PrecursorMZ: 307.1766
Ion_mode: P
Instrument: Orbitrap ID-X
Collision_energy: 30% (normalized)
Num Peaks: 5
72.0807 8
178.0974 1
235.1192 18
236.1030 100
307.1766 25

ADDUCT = [M+H]+
FORMULA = C15H22N4O3
FRAGMENTS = 235.1192 C11H15N4O2+; 72.0807 C4H10N+
SMILES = CCc1cnc2c(c1NC(CC)CO)c(=O)n(C)c(=O)n2C
